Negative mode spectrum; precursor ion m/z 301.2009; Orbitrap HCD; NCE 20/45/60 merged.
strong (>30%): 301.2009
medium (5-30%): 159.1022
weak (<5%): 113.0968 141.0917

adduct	[M-H]-
candidate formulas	C17H31FOS (+0.7 ppm), C10H23FN10 (-3.1 ppm), C16H30O5 (-3.8 ppm), C20H30S (+4.5 ppm); 5 CHNOPSFCl formulas within 5 ppm
formula	C16H30O5
precursor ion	C16H29O5-
groups	carboxylic acid
smiles	CC(C)(CCCCOCCCCC(C)(C)C(=O)O)C(=O)O
name	Gemcabene
